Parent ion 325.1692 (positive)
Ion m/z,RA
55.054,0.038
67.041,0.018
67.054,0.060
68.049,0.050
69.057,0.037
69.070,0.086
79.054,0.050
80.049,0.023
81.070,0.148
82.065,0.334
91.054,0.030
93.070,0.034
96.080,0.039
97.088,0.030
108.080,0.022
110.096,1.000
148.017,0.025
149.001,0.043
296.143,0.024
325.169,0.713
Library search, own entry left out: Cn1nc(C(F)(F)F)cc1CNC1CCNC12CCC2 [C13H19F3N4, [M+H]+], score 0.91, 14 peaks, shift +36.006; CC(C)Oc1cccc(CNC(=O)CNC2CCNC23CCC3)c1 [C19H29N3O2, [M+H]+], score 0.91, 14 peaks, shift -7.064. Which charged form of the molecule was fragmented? [M+H]+. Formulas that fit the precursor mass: C15H24N4O2S (-0.2 ppm), C13H18F2N8 (-1.0 ppm), C12H22F2N4O4 (+3.1 ppm), C14H28O6S (+3.9 ppm), C17H25ClN2O2 (+4.5 ppm); 14 CHNOPSFCl formulas within 5 ppm. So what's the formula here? C15H24N4O2S. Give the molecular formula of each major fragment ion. 110.096 C7H12N+, 96.080 C6H10N+, 82.065 C5H8N+, 81.070 C6H9+, 79.054 C6H7+, 69.070 C5H9+, 68.049 C4H6N+, 67.054 C5H7+. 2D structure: O=S(=O)(NC1CCNC12CCC2)c1ccnn1CC1CCC1. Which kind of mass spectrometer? Orbitrap ID-X. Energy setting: merged NCE 20/30/60.
